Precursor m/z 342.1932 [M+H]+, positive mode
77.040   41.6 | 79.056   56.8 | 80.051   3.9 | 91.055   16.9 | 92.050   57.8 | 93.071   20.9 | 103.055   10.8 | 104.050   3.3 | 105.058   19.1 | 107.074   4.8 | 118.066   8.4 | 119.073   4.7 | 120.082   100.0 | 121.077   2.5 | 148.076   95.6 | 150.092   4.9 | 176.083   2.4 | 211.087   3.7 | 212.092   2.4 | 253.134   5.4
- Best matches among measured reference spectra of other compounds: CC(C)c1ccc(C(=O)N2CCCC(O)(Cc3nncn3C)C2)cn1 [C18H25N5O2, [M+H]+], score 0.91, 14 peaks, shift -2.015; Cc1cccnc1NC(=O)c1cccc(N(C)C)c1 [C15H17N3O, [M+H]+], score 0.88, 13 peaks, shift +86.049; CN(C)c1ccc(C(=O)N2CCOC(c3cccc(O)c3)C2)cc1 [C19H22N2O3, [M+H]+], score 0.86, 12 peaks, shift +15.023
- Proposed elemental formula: C18H23N5O2
- Interpreted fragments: 148.076 C9H10NO+, 120.082 C8H10N+, 92.050 C6H6N+
- Give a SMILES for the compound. CC(C)c1ccc(C(=O)N2CCCC(c3cc(C(N)=O)[nH]n3)C2)cn1
- MS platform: Bruker timsTOF Pro 2
- CE: 60 eV
- CCS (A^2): 177.6
